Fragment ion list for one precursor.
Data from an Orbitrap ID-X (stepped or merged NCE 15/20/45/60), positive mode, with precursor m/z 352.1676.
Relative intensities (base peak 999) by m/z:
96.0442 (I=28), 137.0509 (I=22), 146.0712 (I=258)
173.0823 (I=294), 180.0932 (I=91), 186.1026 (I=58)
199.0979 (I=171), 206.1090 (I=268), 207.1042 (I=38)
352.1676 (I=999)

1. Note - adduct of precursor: [M+H]+
2. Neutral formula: C18H18FN7
3. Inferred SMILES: Fc1c(C2CC2)ncnc1N1CCN(c2ncnc3cnccc23)CC1
